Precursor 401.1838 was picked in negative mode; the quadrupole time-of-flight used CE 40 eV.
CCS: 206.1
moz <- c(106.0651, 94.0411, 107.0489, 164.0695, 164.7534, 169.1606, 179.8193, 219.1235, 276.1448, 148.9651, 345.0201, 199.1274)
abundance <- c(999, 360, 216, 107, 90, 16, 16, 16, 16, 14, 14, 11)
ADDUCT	[M+HCOO]-
NEUTRAL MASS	356.1848
FORMULA	C19H24N4O3
FRAGMENTS	107.0489 C7H7O-; 106.0651 C7H8N-; 94.0411 C4H4N3-
GROUPS	amide, methoxy, benzene ring, pyrrolidine, pyrimidine
SMILES	COC1CC(CNC(=O)COc2ccccc2C)N(c2ccncn2)C1
NAME	N-{[(2R,4R)-4-methoxy-1-(pyrimidin-4-yl)pyrrolidin-2-yl]methyl}-2-(2-methylphenoxy)acetamide
